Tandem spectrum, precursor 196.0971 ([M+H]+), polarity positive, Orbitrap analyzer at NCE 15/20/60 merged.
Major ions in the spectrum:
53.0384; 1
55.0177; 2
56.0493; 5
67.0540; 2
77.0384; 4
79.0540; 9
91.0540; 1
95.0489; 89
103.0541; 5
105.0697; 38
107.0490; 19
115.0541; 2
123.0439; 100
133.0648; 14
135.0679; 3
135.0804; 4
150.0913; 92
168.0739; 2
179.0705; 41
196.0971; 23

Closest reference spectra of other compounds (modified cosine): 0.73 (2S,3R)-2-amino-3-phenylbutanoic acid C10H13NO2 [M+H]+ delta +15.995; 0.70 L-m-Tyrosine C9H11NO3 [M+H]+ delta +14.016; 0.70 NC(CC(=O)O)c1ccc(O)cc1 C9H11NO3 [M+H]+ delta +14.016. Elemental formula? C10H13NO3. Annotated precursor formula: C10H14NO3+. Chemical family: Phenylpropanoic acids. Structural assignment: CC(N)(Cc1ccc(O)cc1)C(=O)O. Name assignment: Metyrosine.
